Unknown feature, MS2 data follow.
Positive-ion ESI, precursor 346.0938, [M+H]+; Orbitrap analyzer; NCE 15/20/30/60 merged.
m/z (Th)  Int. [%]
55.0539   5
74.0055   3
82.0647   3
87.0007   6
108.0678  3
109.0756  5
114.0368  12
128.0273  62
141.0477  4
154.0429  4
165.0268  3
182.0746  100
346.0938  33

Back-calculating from [M+H]+, 346.0938 - 1.0073 yields a neutral mass of 345.0865 Da.
Got 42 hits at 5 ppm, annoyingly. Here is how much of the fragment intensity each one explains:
C16H13F2N5S +1.6 ppm, 98%
C13H14F3N5OS -1.7 ppm, 100%
C9H21FN5O2PS2 +2.0 ppm, 100%
C8H17F2N7O2S2 +3.5 ppm, 100%
C15H18ClF2N3S -3.7 ppm, 100%
The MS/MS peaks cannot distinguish C13H14F3N5OS from C8H17F2N7O2S2. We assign C13H14F3N5OS (-1.7 ppm error, RDBE 8).
With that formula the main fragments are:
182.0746 C8H12N3S+, loss of C5H3F3N2O
165.0268 C5H4F3N2O+, loss of C8H11N3S
154.0429 C6H8N3S+, loss of C7H7F3N2O
141.0477 C6H9N2S+, loss of C7H6F3N3O
128.0273 C4H6N3S+, loss of C9H9F3N2O
109.0756 C6H9N2+, loss of C7H6F3N3OS
87.0007 C2H3N2S+, loss of C11H12F3N3O
55.0539 C4H7+, loss of C9H8F3N5OS
Cleaved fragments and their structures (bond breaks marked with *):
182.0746 *C1CCN(c2nc(C)ns2)CC1
165.0268 *Oc1nccc(C(F)(F)F)n1
87.0007 *c1nsc(*)n1
Candidate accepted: Cc1nsc(N2CCC(Oc3nccc(C(F)(F)F)n3)CC2)n1, C13H14F3N5OS.
